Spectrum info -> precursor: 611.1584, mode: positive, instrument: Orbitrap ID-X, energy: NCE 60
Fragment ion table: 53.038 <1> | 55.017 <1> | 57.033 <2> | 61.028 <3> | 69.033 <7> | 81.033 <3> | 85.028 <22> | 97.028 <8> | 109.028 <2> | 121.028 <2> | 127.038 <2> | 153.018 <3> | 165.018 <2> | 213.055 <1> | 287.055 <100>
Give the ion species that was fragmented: [M+H]+
Formula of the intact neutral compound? C27H30O16
Any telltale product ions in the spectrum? 153.018 = flavonoid A-ring RDA ion (1,3A+)
Chemical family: Phenylpropanoids and polyketides / Flavonoids
Give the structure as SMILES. O=c1c(OC2OC(COC3OC(CO)C(O)C(O)C3O)C(O)C(O)C2O)c(-c2ccc(O)cc2)oc2cc(O)cc(O)c12
Proposed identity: Kaempferol 3-O-gentiobioside
Known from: Senna alata, Tribulus terrestris, Meconopsis horridula and 5 more
